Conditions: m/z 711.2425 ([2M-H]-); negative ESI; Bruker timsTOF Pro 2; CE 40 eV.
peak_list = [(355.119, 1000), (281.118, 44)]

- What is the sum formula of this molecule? C15H21ClN4O4
- Does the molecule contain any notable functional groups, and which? carboxylic acid; amide; tertiary amine; piperazine; pyrazole; aryl chloride
- What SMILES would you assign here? Cc1c(Cl)c(C(=O)N2CCN(C3(C(=O)O)CCOC3)CC2)nn1C
- Putative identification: 3-[4-(4-chloro-1,5-dimethyl-1H-pyrazole-3-carbonyl)piperazin-1-yl]oxolane-3-carboxylic acid
